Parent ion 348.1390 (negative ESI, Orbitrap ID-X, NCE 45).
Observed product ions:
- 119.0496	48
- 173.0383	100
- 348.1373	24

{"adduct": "[M-H]-", "formula": "C17H23N3O3S"}
